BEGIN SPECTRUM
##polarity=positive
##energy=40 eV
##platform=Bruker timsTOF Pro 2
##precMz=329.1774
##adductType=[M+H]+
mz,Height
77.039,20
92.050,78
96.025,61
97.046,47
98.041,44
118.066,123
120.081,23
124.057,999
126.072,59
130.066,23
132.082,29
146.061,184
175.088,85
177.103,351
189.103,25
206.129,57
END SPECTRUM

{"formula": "C18H21FN4O", "smiles": "CC(NCC1CC(=O)N(C)C1c1cccnc1)c1cncc(F)c1"}
